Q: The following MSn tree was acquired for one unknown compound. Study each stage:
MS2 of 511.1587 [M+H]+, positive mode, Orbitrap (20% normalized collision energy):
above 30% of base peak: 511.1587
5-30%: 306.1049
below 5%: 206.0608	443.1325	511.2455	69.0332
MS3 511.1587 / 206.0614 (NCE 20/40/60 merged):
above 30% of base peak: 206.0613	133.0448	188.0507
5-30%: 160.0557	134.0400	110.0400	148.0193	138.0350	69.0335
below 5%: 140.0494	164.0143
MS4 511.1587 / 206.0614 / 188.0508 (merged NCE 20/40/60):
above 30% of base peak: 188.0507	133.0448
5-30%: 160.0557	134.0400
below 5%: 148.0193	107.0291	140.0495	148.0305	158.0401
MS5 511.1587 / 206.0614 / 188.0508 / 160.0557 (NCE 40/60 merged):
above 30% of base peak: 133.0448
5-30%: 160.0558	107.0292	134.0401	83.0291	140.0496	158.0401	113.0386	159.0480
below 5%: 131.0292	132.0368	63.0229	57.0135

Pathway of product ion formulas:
C26H22F3N4O4+, minus C15H13F2N3O2 gives C11H9FNO2+, minus H2O gives C11H7FNO+, minus CO gives C10H7FN+
1. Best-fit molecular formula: C26H21F3N4O4
2. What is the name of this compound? Altiratinib
3. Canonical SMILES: C1CC1(C(=O)Nc1ccc(F)cc1)C(=O)Nc1cc(F)c(Oc2ccnc(NC(=O)C3CC3)c2)cc1F
